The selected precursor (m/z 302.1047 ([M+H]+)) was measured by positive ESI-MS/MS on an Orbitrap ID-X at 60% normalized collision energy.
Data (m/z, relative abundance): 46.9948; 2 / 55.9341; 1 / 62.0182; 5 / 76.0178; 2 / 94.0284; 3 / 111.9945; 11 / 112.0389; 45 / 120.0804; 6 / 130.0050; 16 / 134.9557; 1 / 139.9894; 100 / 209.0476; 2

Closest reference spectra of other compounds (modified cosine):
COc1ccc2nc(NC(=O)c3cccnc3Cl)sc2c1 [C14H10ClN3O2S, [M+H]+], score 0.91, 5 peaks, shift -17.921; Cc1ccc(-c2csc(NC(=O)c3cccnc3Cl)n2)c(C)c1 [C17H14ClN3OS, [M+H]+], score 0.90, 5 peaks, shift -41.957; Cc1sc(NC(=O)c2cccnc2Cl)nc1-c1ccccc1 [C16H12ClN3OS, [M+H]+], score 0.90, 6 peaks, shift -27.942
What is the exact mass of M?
301.0982
Formula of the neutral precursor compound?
C16H16ClN3O
Looking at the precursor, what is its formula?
C16H17ClN3O+
Top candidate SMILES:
O=C(c1cccnc1Cl)N1CCN(c2ccccc2)CC1
Exam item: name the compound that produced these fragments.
1-(2-CHLORONICOTINOYL)-4-PHENYLPIPERAZINE
